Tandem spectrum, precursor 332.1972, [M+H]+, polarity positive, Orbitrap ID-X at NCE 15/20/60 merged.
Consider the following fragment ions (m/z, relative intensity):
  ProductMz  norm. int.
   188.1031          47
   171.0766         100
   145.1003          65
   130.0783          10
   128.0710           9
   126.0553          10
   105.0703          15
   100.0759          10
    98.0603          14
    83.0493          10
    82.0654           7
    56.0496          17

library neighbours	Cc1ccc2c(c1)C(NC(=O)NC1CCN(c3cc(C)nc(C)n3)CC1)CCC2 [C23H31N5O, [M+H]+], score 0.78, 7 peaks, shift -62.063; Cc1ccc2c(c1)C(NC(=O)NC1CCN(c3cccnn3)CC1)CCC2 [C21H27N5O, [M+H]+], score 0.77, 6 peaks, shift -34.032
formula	C18H25N3O3
fragments	188.1031 C7H14N3O3+; 171.0766 C7H11N2O3+; 56.0496 C3H6N+
smiles	Cc1ccc2c(c1)C(NC(=O)NCC1CCC(C(N)=O)O1)C(C)C2
